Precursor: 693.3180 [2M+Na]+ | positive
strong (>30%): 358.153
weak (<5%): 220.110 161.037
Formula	C20H21N3O2
Precursor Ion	C40H42N6NaO4+
Fragments	358.153 C20H21N3NaO2+, 220.110 C14H15NNa+
Name	1-(2,2-diphenylethyl)-3-[(5-methyl-1,3-oxazol-4-yl)methyl]urea
Smiles	N(CC(c1ccccc1)c1ccccc1)C(=O)NCc1ncoc1C
Instrument	Bruker timsTOF Pro 2
Collision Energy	60 eV
Ccs	260.4
